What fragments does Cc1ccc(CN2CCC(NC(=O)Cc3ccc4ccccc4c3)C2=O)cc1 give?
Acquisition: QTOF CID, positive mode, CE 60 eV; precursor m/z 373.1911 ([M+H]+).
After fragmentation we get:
(77.0387,0.07) (C6H5+)
(79.0542,0.08) (C6H7+)
(103.0546,0.05) (C8H7+)
(105.0701,1.00) (C8H9+)
(115.0547,0.10) (C9H7+)
(141.0705,0.39) (C11H9+)
Collision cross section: 197.8
